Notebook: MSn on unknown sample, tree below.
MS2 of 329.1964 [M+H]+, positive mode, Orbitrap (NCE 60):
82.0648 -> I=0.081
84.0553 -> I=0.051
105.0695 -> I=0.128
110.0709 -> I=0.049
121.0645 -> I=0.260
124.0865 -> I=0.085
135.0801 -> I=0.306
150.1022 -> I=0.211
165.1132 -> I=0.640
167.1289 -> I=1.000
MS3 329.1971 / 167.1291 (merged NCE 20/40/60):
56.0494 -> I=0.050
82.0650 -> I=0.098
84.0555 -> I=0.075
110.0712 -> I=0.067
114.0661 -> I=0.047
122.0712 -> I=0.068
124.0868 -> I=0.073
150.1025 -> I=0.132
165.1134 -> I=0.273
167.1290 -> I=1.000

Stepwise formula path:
C18H25N4O2+, minus C10H10O2 gives C8H15N4+
Top-ranked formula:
C18H24N4O2
Structure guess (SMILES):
COc1cccc(CCC(=O)N2CCC(c3n[nH]c(C)n3)CC2)c1
What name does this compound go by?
3-(3-METHOXYPHENYL)-1-[4-(5-METHYL-4H-1,2,4-TRIAZOL-3-YL)PIPERIDIN-1-YL]PROPAN-1-ONE
